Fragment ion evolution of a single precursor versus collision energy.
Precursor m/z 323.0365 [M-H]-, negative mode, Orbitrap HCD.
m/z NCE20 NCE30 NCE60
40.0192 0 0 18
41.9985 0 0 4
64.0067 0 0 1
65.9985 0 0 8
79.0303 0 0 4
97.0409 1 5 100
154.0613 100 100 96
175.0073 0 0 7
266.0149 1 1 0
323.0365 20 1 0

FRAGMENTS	97.0409 C4H5N2O-
FORMULA	C13H13ClN4O2S
SMILES	Cn1c(NC(=S)Nc2ccc(Cl)cc2)cc(=O)n(C)c1=O
